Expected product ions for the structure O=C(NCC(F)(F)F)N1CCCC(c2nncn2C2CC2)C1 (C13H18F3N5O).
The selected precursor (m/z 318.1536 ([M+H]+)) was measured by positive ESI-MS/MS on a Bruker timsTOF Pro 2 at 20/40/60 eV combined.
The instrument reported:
96.056	0.02
108.056	0.03
120.056	0.03
122.072	0.05
124.087	0.02
134.072	0.06
136.087	0.09
148.088	0.03
162.103	0.03
164.119	0.09
174.104	0.02
176.119	0.11
193.146	0.12
219.125	1.00
318.155	0.87
CCS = 165.4
